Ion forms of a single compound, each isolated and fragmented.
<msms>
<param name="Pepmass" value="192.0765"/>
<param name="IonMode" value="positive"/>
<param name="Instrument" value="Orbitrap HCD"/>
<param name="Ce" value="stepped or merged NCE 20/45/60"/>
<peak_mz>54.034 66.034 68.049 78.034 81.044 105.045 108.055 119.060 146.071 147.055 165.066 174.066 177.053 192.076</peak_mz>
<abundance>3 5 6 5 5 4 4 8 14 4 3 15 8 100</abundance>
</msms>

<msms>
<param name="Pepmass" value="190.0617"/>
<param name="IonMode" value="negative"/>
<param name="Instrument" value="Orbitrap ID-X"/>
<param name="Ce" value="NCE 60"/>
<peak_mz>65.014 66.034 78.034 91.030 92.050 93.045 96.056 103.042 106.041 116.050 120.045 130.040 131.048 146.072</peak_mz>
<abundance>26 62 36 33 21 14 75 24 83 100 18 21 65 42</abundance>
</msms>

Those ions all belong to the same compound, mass 191.0692 from 192.0765 as [M+H]+; 191.0690 from 190.0617 as [M-H]-.
- Empirical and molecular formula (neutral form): C9H9N3O2
- Major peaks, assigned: from the [M+H]+ precursor, 177.053 C8H7N3O2+, 174.066 C9H8N3O+, 146.071 C8H8N3+
- SMILES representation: Cc1cc2ncc(C(=O)O)c(C)n2n1
- Putative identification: 2,7-dimethylpyrazolo[1,5-a]pyrimidine-6-carboxylic acid
